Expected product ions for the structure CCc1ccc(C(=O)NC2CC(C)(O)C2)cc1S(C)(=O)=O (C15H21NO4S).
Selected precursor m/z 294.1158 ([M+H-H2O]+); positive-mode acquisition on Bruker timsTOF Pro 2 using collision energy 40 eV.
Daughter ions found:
Major:
211.0432 [C10H11O3S+]
Moderate:
77.0382 [C6H5+], 79.0538, 91.0537 [C7H7+], 103.0546 [C8H7+], 104.0625 [C8H8+], 120.0570, 122.0187 [C7H6S+], 132.0565 [C9H8O+], 136.0525, 150.0142 [C8H6OS+], 151.0213 [C8H7OS+], 213.0418
Minor:
67.0549 [C5H7+], 78.0458, 92.0628, 107.0509, 119.0494, 137.0415 [C8H9S+], 228.0688 [C10H14NO3S+]
CCS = 172.8
